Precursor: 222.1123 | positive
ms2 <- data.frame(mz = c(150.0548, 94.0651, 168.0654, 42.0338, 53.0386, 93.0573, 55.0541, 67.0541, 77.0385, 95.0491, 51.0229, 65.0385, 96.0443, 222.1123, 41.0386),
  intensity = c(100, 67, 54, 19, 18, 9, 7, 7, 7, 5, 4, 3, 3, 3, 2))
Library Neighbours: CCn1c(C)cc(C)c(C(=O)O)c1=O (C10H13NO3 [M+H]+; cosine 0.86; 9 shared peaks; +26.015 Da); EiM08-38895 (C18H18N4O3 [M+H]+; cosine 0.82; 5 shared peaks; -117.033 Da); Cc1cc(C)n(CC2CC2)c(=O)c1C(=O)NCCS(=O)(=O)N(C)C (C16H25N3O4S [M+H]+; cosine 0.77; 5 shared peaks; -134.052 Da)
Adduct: [M+H]+
Neutral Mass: 221.1052
Formula: C12H15NO3
Fragments: 168.0654 C8H10NO3+; 150.0548 C8H8NO2+; 94.0651 C6H8N+; 93.0573 C6H7N+; 55.0541 C4H7+; 53.0386 C4H5+; 51.0229 C4H3+
Smiles: Cc1cc(C)c(C(=O)O)c(OC2CCC2)n1
Name: 2-cyclobutoxy-4,6-dimethylpyridine-3-carboxylic acid
Instrument: Orbitrap ID-X, MSn scans merged into one pseudo-MS2
Collision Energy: stepped or merged NCE 15/20/40/60
